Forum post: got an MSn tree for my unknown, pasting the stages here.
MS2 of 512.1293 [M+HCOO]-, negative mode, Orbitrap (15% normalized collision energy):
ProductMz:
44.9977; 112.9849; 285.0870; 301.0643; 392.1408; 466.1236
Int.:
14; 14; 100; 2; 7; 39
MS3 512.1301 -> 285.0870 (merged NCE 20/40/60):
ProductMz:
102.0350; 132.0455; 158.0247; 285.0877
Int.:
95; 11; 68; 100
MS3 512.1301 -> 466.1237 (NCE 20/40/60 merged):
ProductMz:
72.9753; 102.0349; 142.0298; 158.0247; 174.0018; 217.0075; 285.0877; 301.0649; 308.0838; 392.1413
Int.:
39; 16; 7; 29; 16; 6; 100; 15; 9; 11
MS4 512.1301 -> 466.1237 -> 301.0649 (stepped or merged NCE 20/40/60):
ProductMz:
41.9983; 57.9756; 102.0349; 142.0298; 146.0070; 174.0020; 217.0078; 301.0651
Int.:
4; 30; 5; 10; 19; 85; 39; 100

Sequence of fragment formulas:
C25H23FN3O6S- -(CH2O2)-> C24H21FN3O4S- -(C9H8FNO)-> C15H13N2O3S-
{"formula": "C24H22FN3O4S", "smiles": "C1CCC(Cn2c(SCC(=O)NCc3ccc(F)cc3)nc3c(oc4ccccc43)c2=O)O1"}
